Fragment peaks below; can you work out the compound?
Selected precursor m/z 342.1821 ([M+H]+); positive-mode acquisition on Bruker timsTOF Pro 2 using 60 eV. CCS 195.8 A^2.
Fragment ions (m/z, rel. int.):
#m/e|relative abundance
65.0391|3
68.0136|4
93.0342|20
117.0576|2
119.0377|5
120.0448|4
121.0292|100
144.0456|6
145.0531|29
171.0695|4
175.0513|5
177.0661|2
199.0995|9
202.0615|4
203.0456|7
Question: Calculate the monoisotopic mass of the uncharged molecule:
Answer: 341.1739
Question: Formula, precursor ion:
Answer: C19H24N3O3+
Question: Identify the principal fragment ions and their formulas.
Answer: 203.0456 C10H7N2O3+, 144.0456 C9H6NO+, 93.0342 C6H5O+
Question: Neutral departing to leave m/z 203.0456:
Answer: C9H17N
Question: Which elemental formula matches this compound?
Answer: C19H23N3O3
Question: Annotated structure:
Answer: O=C(Cc1noc(-c2ccc(OCC3CC3)cc2)n1)NC1CCCC1
